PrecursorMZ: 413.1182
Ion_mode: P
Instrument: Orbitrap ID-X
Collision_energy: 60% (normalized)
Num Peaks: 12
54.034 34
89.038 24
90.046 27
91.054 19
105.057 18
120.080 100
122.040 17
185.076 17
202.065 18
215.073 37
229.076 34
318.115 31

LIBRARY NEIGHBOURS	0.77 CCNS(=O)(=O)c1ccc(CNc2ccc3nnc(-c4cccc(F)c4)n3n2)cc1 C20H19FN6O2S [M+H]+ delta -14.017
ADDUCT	[M+H]+
FORMULA	C19H17FN6O2S
PRECURSOR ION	C19H18FN6O2S+
FRAGMENTS	318.115 C18H13FN5+, 215.073 C11H8FN4+, 89.038 C7H5+
SMILES	CNS(=O)(=O)c1ccc(CNc2ccc3nnc(-c4ccccc4F)n3n2)cc1
